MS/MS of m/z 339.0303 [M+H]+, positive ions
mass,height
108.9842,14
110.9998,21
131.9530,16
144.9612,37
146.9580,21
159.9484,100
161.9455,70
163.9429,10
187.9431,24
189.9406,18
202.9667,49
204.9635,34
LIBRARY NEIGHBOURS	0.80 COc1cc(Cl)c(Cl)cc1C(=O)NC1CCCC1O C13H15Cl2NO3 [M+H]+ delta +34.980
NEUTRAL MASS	338.0225
CANDIDATE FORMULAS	C16H7ClF4N2 (-1.1 ppm), C15H12Cl2N2O3 (+1.6 ppm), C8H17Cl2N2O6P (+8.6 ppm), C13H11Cl2F3N2O (+8.8 ppm); 134 CHNOPSFCl formulas within 10 ppm
FORMULA	C15H12Cl2N2O3
RDBE	10
SMILES	COc1cc(Cl)c(Cl)cc1C(=O)Nc1cccc(C(N)=O)c1
INSTRUMENT	Bruker timsTOF Pro 2
COLLISION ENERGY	60 eV
CCS	180.2
